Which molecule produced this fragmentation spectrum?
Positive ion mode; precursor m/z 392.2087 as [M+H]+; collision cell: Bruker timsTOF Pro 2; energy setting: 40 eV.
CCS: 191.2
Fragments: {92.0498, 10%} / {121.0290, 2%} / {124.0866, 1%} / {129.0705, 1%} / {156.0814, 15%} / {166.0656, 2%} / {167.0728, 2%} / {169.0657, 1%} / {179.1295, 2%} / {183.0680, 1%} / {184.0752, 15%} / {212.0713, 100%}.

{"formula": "C22H25N5O2", "groups": "amide; benzene ring; pyridine; piperidine", "name": "3-({3-[4-(5-ethyl-1H-1,2,4-triazol-3-yl)piperidine-1-carbonyl]phenoxy}methyl)pyridine", "smiles": "CCc1nc(C2CCN(C(=O)c3cccc(OCc4cccnc4)c3)CC2)n[nH]1"}
